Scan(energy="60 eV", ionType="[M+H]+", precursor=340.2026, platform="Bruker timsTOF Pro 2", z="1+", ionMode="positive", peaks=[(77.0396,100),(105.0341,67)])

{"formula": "C20H25N3O2", "diagnostic_ions": "105.0341 = benzoyl; 77.0396 = phenyl", "smiles": "C(=O)(c1ccccc1)N1CCC(c2nc(C3CCCCC3)no2)CC1"}
